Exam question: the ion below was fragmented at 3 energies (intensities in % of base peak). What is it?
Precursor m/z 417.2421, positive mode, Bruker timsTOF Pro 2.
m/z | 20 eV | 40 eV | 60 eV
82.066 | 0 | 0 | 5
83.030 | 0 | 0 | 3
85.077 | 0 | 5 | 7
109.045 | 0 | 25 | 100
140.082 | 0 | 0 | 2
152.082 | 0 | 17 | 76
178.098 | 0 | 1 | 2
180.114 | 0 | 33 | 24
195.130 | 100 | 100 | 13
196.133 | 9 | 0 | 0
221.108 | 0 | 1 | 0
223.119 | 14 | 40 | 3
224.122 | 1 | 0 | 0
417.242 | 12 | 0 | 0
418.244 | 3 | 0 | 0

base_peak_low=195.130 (C11H16FN2+); base_peak_high=109.045 (C7H6F+)
Ion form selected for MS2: [M+H]+
Fragment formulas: 223.119 C10H15N4O2+, 195.130 C11H16FN2+, 180.114 C9H14N3O+, 152.082 C7H10N3O+, 109.045 C7H6F+
Formula: C21H29FN6O2
Structure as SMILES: O=C(NCCCn1nc2n(c1=O)CCCC2)N1CCN(Cc2ccccc2F)CC1
